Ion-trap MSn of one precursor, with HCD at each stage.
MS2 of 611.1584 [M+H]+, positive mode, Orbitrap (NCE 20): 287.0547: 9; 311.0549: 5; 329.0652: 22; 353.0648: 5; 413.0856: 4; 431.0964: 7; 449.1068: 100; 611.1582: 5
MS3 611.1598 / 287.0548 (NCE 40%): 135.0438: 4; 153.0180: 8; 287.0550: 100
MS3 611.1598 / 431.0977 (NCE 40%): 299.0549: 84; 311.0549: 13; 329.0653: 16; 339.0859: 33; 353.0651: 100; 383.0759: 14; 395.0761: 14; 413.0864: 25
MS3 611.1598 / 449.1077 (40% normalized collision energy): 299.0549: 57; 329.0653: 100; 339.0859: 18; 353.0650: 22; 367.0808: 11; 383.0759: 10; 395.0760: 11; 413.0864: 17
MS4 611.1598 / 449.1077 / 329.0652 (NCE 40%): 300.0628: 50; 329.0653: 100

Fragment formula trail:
C27H31O16+, minus C12H20O10 gives C15H11O6+
C27H31O16+, minus C6H12O6 gives C21H19O10+
C27H31O16+, minus C6H10O5 gives C21H21O11+, minus C4H8O4 gives C17H13O7+
What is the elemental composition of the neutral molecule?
C27H30O16
Class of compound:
Flavonoids
Where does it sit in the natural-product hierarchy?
Shikimates and Phenylpropanoids / Flavonoids / Flavones
Translate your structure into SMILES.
C1(O)C(CO)OC(OC2C(c3c(O)cc(O)c4c(=O)cc(-c5ccc(O)c(O)c5)oc34)OC(CO)C(O)C2O)C(O)C1O
Compound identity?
2''-O-beta-L-galactopyranosylorientin
In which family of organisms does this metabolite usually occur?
Ranunculaceae
